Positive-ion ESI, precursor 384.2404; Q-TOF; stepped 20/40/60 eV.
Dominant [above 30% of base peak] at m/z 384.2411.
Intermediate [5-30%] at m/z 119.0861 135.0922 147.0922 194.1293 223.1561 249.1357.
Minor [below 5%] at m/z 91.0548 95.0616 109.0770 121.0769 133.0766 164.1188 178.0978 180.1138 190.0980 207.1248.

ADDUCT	[M+H]+
FORMULA	C21H29N5O2
SMILES	n1cc(C2CN(C(=O)NCc3cccc(CC)c3)CC2CNC(C)=O)n(C)c1
NAME	(3R,4S)-3-(acetamidomethyl)-N-[(3-ethylphenyl)methyl]-4-(1-methyl-1H-imidazol-5-yl)pyrrolidine-1-carboxamide
